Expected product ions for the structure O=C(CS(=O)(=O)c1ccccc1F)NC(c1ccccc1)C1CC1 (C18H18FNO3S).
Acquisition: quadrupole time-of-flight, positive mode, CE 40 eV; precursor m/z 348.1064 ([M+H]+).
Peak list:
91.0549:45 95.0298:2[C6H4F+] 103.0549:2 106.0660:3 115.0545:3[C9H7+] 116.0629:9 129.0706:11 131.0860:100[C10H11+] 148.1129:14 158.9917:7[C6H4FO2S+]
CCS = 178.0
